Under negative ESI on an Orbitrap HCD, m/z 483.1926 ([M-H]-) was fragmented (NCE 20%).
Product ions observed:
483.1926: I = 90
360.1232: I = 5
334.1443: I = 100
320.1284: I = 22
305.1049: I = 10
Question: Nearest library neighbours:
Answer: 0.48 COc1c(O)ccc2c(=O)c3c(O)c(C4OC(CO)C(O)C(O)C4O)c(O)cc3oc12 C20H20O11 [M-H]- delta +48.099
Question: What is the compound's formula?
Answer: C29H28N2O5
Question: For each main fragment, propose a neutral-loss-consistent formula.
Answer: 334.1443 C21H20NO3-, 320.1284 C20H18NO3-, 305.1049 C19H15NO3-
Question: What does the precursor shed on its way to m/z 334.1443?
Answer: C8H7NO2
Question: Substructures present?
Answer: amide, ketone, methoxy, benzene ring, pyridine
Question: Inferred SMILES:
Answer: CCOc1ccc2c(c1)c(=O)c(C(=O)c1ccc(CC)cc1)cn2CC(=O)Nc1ccccc1OC
